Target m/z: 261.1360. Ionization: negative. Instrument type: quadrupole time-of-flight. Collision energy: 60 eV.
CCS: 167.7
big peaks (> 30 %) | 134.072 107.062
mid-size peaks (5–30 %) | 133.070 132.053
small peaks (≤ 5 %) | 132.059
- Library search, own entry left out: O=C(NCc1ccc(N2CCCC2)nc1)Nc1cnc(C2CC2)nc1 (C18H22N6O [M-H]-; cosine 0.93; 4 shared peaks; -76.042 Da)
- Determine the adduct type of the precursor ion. [M-H]-
- Based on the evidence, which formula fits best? C13H18N4O2
- Proposed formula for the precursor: C13H17N4O2-
- Which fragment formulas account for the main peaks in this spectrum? 134.072 C7H8N3-; 132.059 C7H6N3-; 107.062 C6H7N2-
- Substructure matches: alcohol, urea, pyrimidine
- Report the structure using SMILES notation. O=C(NCC1(CO)CC1)Nc1cnc(C2CC2)nc1
